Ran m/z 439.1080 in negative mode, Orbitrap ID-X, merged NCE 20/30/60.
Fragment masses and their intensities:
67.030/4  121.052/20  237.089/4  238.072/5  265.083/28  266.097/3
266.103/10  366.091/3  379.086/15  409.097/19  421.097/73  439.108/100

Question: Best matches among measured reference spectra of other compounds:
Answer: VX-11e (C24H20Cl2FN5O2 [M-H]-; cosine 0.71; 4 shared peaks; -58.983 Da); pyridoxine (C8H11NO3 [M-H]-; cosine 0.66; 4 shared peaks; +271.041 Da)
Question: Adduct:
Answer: [M-H]-
Question: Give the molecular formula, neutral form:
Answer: C21H18ClFN6O2
Question: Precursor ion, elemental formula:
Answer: C21H17ClFN6O2-
Question: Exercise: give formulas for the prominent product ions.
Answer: 421.097 C21H15ClFN6O-; 409.097 C20H15ClFN6O-; 379.086 C19H13ClFN6-; 266.103 C14H12N5O-; 265.083 C13H9N6O-; 238.072 C12H8N5O-; 237.089 C12H9N6-; 67.030 C3H3N2-
Question: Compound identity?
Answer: Ravoxertinib
Question: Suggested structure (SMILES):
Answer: c1(=O)cc(-c2ccnc(Nc3ccnn3C)n2)ccn1C(CO)c1ccc(Cl)c(F)c1
